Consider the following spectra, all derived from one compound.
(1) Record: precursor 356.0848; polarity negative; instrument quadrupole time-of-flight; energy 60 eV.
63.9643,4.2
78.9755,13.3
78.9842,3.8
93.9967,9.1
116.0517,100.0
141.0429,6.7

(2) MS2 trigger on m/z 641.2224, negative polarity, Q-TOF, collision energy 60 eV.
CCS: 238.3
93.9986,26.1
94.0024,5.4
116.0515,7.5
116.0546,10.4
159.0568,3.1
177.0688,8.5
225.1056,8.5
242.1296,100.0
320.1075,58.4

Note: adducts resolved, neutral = 321.1154 from 356.0848 as [M+Cl]-, 321.1148 from 641.2224 as [2M-H]-.
- What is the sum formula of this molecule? C15H19N3O3S
- Assign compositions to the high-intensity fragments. from the [2M-H]- precursor, 320.1075 C15H18N3O3S-, 242.1296 C14H16N3O-, 177.0688 C6H13N2O2S-, 116.0546 C5H10NS-, 93.9986 CH4NO2S-
- Resolved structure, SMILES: CS(=O)(=O)N1CCCC(NC(=O)c2cc3ccccc3[nH]2)C1
- Identify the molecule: N-(1-methanesulfonylpiperidin-3-yl)-1H-indole-2-carboxamide
